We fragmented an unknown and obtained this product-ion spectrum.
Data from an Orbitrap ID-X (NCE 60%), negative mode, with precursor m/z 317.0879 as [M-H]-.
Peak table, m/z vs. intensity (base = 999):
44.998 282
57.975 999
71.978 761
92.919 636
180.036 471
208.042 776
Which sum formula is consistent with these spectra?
C15H15FN4OS
Detected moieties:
thioether; benzene ring; pyrimidine; aryl fluoride
In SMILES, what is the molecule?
CCCc1cc(=O)nc2[nH]nc(SCc3ccccc3F)n12
